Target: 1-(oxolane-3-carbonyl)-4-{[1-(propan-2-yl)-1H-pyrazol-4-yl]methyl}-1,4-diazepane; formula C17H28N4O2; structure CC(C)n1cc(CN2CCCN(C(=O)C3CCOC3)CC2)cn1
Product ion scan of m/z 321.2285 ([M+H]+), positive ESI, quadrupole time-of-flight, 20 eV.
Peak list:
81.045	8
123.092	100
197.128	2
321.229	4
CCS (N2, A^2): 177.0
